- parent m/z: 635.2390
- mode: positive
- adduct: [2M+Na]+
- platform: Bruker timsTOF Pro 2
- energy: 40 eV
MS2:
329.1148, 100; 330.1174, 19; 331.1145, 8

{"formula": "C12H22N2O5S"}
